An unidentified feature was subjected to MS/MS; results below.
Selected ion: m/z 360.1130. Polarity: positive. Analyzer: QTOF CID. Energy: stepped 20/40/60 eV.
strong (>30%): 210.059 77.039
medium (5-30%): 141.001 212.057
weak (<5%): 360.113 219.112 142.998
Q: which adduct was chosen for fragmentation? [M+H]+
Neutral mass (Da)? 359.1052
Which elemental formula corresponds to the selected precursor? C16H18N5O3S+
Key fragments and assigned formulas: 210.059 C10H12NO2S+; 141.001 C6H5O2S+; 77.039 C6H5+
Calculated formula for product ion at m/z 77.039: C6H5+
Single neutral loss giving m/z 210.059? C6H6N4O
Any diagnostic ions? 77.039 = phenyl
Give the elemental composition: C16H17N5O3S
Note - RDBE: 11
Q: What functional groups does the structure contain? sulfonamide, benzene ring, pyrrolidine, pyrazole
Structure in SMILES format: c1(C)c[nH]nc1-c1noc(C2CCCN2S(=O)(=O)c2ccccc2)n1
